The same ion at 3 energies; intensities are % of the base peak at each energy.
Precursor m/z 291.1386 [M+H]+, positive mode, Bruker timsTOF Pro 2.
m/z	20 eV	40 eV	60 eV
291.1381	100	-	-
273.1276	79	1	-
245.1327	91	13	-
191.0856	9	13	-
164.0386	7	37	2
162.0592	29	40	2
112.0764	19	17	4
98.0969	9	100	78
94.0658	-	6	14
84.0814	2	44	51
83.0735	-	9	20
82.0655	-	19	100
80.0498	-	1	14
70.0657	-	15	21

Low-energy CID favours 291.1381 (C12H23N2O4S+), whereas high-energy CID favours 82.0655 (C5H8N+).
Formula: C12H22N2O4S
Smiles: O=C(O)C1CCN(S(=O)(=O)N2CCCCCC2)CC1
